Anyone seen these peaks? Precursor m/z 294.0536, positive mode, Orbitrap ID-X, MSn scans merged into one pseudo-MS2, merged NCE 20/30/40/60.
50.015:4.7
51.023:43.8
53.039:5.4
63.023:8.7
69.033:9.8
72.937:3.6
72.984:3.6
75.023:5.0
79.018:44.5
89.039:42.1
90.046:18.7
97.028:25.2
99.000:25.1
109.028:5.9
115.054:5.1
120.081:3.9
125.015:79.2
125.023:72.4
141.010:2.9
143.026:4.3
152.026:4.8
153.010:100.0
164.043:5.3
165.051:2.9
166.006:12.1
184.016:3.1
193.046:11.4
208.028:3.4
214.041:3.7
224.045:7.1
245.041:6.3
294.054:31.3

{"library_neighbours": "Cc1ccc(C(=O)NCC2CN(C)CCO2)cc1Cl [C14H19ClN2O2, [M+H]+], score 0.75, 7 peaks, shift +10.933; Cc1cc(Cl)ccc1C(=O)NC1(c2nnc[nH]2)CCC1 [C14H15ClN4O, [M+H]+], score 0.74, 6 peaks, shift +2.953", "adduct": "[M+H]+", "candidate_formulas": "C15H8ClN5 (-1.7 ppm), C14H12ClNO4 (+2.9 ppm), C20H7NO2 (-4.6 ppm); 26 CHNOPSFCl formulas within 5 ppm", "formula": "C14H12ClNO4", "diagnostic_ions": "125.015 = chlorobenzyl", "smiles": "Cc1cc(Cl)ccc1C(=O)NCc1ccc(C(=O)O)o1"}
